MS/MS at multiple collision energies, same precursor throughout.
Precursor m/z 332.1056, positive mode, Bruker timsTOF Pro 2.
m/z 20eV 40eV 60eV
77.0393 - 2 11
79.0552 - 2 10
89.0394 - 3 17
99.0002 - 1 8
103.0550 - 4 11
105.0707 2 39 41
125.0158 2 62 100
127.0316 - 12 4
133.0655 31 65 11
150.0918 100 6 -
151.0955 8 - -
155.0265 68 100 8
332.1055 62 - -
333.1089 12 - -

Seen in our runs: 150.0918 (C9H12NO+) tops the low-energy scan, 125.0158 (C7H6Cl+) tops the high-energy scan.
Precursor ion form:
[M+H]+
Exercise: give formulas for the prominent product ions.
155.0265 C8H8ClO+; 150.0918 C9H12NO+; 133.0655 C9H9O+; 127.0316 C7H8Cl+; 125.0158 C7H6Cl+; 105.0707 C8H9+; 103.0550 C8H7+; 89.0394 C7H5+
Based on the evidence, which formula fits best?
C18H18ClNO3
Common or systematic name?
2-(5-chloro-2-methoxyphenyl)-N-(3,4-dihydro-2H-1-benzopyran-3-yl)acetamide
Give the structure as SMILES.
COc1ccc(Cl)cc1CC(=O)NC1COc2ccccc2C1
